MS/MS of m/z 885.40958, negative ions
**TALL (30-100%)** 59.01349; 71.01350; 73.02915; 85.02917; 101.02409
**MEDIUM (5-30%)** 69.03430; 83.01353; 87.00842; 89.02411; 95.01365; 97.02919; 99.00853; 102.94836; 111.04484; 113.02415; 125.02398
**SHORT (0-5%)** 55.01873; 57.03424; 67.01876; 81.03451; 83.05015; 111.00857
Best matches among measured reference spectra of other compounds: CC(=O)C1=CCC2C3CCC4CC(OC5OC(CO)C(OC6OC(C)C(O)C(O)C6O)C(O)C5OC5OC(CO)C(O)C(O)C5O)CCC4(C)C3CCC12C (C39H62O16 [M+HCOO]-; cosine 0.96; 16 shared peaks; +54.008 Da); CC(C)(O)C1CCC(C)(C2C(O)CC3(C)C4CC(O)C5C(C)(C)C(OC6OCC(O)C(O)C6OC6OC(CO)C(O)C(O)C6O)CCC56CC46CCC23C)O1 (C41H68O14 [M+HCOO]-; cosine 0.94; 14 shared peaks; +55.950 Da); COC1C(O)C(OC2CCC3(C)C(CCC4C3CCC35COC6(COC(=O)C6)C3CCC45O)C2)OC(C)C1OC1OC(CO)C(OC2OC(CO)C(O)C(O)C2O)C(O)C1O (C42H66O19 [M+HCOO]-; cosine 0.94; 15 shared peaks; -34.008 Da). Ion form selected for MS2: [M+HCOO]-. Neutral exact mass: 840.4144. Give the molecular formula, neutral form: C42H64O17. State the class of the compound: Lipids and lipid-like molecules > Steroids and steroid derivatives > Steroidal glycosides. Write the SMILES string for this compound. COC1CC(OC2CCC3(C)C(=CCC4C3CCC3(C)C(C5=CC(=O)OC5)CCC43O)C2)OC(C)C1OC1OC(COC2OC(CO)C(O)C(O)C2O)C(O)C(O)C1O. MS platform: Orbitrap ID-X. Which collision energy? NCE 60.
